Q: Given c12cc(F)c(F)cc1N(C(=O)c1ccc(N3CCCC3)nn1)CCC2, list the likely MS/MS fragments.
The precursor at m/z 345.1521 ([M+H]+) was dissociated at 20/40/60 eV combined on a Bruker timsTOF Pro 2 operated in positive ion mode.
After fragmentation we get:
|mz|RA|Ion|
|:---|:---|:---|
|176.083|1.00|C9H10N3O+|
|345.153|0.32|C18H19F2N4O+|
|120.081|0.27||
|148.077|0.24||
|131.061|0.07||
|77.039|0.06|C6H5+|
|121.080|0.05||
|78.034|0.04||
|91.055|0.04|C7H7+|
|104.050|0.03||
|168.026|0.03|C8H4F2NO+|
|81.045|0.03|C4H5N2+|
